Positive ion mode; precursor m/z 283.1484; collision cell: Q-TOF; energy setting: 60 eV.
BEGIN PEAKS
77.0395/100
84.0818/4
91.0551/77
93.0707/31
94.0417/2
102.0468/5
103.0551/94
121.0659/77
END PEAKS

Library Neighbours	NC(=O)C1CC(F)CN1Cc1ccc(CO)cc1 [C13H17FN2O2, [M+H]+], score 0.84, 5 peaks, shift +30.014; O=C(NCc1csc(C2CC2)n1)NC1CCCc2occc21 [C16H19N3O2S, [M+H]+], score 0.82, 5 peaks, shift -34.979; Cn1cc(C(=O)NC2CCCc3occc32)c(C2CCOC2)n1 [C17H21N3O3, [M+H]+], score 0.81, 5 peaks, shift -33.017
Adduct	[M+H]+
Formula	C14H22N2O2S
Fragments	103.0551 C8H7+; 91.0551 C7H7+; 77.0395 C6H5+
Smiles	CC(c1ccc(S(C)(=O)=O)cc1)N1CCC(N)CC1
